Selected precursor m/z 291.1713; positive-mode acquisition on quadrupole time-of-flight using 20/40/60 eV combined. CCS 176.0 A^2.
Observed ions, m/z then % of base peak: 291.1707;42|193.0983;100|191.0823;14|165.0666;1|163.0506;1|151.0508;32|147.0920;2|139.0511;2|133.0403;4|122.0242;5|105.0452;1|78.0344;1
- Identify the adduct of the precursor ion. [M+H]+
- From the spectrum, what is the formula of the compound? C16H22N2O3
- Which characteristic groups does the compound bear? ester; methoxy; pyridine; pyrrolidine
- What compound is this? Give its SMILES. C1CCCN1c1ccc(C(=O)OC2CCCC2OC)cn1
